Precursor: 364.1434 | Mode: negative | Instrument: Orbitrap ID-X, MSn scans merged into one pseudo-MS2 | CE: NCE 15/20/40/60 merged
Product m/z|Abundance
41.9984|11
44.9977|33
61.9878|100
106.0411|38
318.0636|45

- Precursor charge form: [M+Cl]-
- Enter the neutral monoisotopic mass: 329.1739
- What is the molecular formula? C18H23N3O3
- Degree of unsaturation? 9
- Present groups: amide; alcohol; benzene ring; imidazole
- Proposed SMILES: C1C(Cn2ccnc2)CC(O)C1NC(=O)COCc1ccccc1
